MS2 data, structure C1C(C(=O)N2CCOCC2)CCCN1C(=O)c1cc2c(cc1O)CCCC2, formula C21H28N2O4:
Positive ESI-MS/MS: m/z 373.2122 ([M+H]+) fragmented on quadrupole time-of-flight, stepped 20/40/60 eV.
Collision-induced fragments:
199.1452 [100]; 175.0763 [56]; 373.2135 [41]; 84.0816 [10]; 112.0763 [9]; 170.1184 [4]; 88.0763 [4]; 91.0550 [3]
CCS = 193.7
